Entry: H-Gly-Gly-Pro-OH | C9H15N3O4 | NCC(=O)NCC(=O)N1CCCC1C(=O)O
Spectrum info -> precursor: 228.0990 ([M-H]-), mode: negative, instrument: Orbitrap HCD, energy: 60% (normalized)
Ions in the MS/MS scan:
41.9981 11 CNO-
73.0404 4 C2H5N2O-
83.0247 100 C3H3N2O-
85.0404 4 C3H5N2O-
113.0352 16 C4H5N2O2-
114.0557 32 C5H8NO2-
